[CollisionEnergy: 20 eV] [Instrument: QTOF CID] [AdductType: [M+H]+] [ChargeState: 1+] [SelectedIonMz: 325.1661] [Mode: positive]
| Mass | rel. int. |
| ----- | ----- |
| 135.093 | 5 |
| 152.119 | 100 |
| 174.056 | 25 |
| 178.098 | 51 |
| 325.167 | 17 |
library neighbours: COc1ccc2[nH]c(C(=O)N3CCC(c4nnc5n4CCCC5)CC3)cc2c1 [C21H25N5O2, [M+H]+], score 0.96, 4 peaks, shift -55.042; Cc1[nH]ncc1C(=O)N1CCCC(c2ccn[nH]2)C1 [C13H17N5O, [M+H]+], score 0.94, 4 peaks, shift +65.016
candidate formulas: C18H20N4O2 (+0.6 ppm), C12H26Cl2N6 (-2.4 ppm), C13H20F4N4O (+4.6 ppm), C10H21FN6O5 (+9.5 ppm); 33 CHNOPSFCl formulas within 10 ppm
formula: C18H20N4O2
fragments: 178.098 C9H12N3O+; 174.056 C10H8NO2+; 152.119 C8H14N3+
groups: amide, methoxy, benzene ring, indole, piperidine, pyrazole
smiles: COc1ccc2[nH]c(C(=O)N3CCC(c4ccn[nH]4)CC3)cc2c1
name: 5-methoxy-2-[4-(1H-pyrazol-5-yl)piperidine-1-carbonyl]-1H-indole
